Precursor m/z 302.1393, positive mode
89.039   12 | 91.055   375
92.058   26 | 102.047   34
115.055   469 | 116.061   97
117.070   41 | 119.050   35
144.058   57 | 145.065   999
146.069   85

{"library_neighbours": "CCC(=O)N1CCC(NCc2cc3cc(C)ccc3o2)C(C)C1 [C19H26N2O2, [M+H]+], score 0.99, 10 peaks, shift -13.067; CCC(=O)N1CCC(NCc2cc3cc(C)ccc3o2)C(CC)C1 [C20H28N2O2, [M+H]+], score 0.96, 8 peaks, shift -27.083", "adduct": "[M+H]+", "formula": "C17H19NO4", "fragments": "145.065 C10H9O+; 144.058 C10H8O+; 119.050 C8H7O+; 117.070 C9H9+; 115.055 C9H7+; 102.047 C8H6+; 91.055 C7H7+", "smiles": "Cc1ccc2oc(CN3CC4COCC4(C(=O)O)C3)cc2c1", "instrument": "Bruker timsTOF Pro 2", "collision_energy": "60 eV", "ccs": "173.8"}
